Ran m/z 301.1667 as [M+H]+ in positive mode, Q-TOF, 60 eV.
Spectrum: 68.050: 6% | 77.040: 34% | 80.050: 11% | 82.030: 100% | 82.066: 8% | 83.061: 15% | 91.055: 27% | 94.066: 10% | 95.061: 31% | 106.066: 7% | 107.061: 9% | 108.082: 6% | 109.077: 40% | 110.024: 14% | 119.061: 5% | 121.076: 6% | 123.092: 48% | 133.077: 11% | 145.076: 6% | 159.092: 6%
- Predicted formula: C16H20N4O2
- Give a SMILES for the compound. Cn1nccc1C1CC2CCC(C1)N2C(=O)c1cc(C)no1
- Compound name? 8-(3-methyl-1,2-oxazole-5-carbonyl)-3-(1-methyl-1H-pyrazol-5-yl)-8-azabicyclo[3.2.1]octane
